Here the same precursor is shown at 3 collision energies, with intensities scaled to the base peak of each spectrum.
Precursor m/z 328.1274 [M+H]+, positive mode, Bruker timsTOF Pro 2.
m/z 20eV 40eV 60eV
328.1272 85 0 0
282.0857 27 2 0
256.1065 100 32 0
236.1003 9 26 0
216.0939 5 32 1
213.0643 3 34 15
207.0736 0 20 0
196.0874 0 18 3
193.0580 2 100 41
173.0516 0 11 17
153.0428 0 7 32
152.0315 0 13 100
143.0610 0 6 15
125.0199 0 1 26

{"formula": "C15H16F3N3O2", "smiles": "CCOC(=O)N1CCN(c2ccc(C(F)(F)F)c(C#N)c2)CC1"}
